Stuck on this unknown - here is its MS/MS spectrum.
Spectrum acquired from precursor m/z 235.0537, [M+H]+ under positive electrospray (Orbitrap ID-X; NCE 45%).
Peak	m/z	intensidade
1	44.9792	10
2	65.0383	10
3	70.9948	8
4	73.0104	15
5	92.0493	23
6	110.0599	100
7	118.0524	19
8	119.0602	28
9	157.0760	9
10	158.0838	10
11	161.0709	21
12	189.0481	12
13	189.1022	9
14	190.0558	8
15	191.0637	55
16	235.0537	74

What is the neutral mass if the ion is [M+H]+? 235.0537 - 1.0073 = 234.0464 Da.
Mass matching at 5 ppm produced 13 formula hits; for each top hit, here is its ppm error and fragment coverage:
C11H10N2O2S +0.5 ppm, 97%
C10H12ClFO3 +2.2 ppm, 25%
C6H11ClN6S +4.2 ppm, 26%
C8H11FN2O3S -4.3 ppm, 63%
Annotation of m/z 191.0637 as C10H11N2S+ requires C11H10N2O2S; C8H11FN2O3S cannot supply it.
C11H10N2O2S was retained as the molecular formula: +0.5 ppm, RDBE 8, best fragment agreement.
Peak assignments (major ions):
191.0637 C10H11N2S+, loss of carbon dioxide (CO2)
190.0558 C10H10N2S+, loss of CHO2
189.0481 C10H9N2S+, loss of formic acid (or H2O + CO) (CH2O2)
92.0493 C6H6N+, loss of C5H5NO2S
Candidate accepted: Cc1nc(Cc2ccccn2)sc1C(=O)O, C11H10N2O2S.
